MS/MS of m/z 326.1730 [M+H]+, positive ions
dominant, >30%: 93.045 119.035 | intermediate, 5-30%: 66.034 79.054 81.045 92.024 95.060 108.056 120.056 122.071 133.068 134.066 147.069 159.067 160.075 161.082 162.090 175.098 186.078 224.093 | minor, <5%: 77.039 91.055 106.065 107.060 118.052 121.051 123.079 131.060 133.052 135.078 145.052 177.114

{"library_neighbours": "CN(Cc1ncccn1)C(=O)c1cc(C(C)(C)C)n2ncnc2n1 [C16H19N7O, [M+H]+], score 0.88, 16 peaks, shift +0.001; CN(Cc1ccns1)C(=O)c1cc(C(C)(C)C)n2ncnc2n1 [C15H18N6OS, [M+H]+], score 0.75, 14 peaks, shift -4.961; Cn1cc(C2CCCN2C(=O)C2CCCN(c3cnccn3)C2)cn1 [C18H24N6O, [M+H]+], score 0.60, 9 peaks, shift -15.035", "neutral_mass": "325.1651", "candidate_formulas": "C16H19N7O (+1.9 ppm), C14H29FNO2PS (+5.1 ppm), C13H29ClN3O2P (-8.8 ppm); 33 CHNOPSFCl formulas within 10 ppm", "formula": "C16H19N7O", "precursor_ion": "C16H20N7O+", "groups": "amide; pyrimidine", "smiles": "CN(Cc1cnccn1)C(=O)c1cc(C(C)(C)C)n2ncnc2n1", "instrument": "Bruker timsTOF Pro 2", "collision_energy": "60 eV", "ccs": "178.4"}
